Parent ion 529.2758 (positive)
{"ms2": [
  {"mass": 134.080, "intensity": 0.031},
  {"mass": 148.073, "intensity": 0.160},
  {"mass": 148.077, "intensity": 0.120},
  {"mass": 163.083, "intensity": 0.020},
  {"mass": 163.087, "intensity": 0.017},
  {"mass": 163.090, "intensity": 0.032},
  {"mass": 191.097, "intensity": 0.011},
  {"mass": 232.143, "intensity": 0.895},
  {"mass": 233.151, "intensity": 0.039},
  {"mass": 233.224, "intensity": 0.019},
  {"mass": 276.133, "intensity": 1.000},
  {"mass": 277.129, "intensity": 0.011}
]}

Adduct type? [2M+Na]+
Best-fit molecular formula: C12H19N3O3
Formula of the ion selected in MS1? C24H38N6NaO6+
IHD? 5
Please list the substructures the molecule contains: lactam
Deduced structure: CCCc1nn(C2CCN(C(C)C)C2=O)c(=O)o1
Which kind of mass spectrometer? Bruker timsTOF Pro 2
Energy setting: 60 eV
Collision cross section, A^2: 233.6
